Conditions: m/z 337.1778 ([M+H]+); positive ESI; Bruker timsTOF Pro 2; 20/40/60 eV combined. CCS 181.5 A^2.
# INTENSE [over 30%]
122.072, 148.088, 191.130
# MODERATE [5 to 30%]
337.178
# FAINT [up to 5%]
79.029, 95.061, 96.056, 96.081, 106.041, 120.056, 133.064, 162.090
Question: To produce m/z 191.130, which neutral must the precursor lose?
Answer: C8H6N2O
Question: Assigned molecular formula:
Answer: C18H20N6O
Question: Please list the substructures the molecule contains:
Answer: tertiary amine; aniline nitrogen; benzene ring; piperazine; pyrimidine
Question: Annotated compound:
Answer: 2-{1-[4-(pyrimidin-2-yl)piperazin-1-yl]ethyl}-3,4-dihydroquinazolin-4-one
Question: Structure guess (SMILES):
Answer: CC(c1nc2ccccc2c(=O)[nH]1)N1CCN(c2ncccn2)CC1
